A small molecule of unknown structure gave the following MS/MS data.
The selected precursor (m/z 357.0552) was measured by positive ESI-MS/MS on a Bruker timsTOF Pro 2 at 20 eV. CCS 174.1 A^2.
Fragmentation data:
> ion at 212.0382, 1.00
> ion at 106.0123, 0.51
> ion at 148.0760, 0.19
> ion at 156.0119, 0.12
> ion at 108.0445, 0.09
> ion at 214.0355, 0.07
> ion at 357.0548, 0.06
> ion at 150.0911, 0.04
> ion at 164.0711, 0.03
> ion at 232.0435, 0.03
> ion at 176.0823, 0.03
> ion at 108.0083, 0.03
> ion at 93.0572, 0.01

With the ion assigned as [M+H]+, the free molecule has mass 357.0552 - 1.0073 = 356.0479.
Formula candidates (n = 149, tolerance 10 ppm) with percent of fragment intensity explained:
C10H9F5N6OS +0.1 ppm, 100%
C14H13FN2O6S +0.2 ppm, 100%
C12H15F3N2O3S2 +0.9 ppm, 100%
C10H12N8O3S2 +1.5 ppm, 100%
C12H15F3N2O3S2 or C10H12N8O3S2? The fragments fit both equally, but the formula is C12H15F3N2O3S2 (+0.9 ppm, RDBE 5).
Major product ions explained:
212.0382 C9H10NO3S+, loss of C3H6F3NS
156.0119 C6H6NO2S+, loss of C6H10F3NOS
150.0911 C9H12NO+, loss of C3H4F3NO2S2
148.0760 C9H10NO+, loss of C3H6F3NO2S2
106.0123 C3H5FNS+, loss of C9H11F2NO3S
These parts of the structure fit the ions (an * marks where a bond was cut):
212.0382 *S(=O)(=O)c1ccc(NC(=O)CC)cc1
150.0911 *c1ccc(NC(=O)CC)cc1
148.0760 *c1ccc(NC(=O)CC)cc1
The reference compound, CCC(=O)Nc1ccc(S(=O)(=O)NCCSC(F)(F)F)cc1, has the formula C12H15F3N2O3S2.
